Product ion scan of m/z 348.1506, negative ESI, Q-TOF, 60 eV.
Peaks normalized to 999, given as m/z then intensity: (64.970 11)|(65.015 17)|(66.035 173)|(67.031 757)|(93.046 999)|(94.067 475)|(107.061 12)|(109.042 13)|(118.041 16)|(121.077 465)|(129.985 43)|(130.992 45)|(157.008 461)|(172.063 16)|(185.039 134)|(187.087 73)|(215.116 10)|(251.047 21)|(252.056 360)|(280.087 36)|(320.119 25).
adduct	[M-H]-
formula	C16H23N5O2S
smiles	Cc1c(NS(=O)(=O)c2ccnn2C2CCC2)cnn1C1CCCC1
